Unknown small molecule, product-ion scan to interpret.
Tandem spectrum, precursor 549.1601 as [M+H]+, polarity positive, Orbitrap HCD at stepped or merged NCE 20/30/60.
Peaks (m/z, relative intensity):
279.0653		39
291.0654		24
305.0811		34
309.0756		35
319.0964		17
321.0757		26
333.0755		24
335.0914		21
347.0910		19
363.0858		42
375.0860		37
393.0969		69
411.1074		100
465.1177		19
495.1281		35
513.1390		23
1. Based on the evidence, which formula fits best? C26H28O13
2. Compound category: Flavonoids
3. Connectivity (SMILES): O=c1cc(-c2ccccc2)oc2c(C3OC(CO)C(O)C(O)C3O)c(O)c(C3OCC(O)C(O)C3O)c(O)c12
4. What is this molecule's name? Chrysin 6-C-arabinoside 8-C-glucoside
5. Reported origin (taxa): Scutellaria baicalensis
